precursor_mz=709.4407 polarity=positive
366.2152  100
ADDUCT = [2M+Na]+
NEUTRAL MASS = 343.2260
FORMULA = C20H29N3O2
FRAGMENTS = 366.2152 C20H29N3NaO2+
INSTRUMENT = Bruker timsTOF Pro 2
COLLISION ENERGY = 40 eV
CCS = 265.8
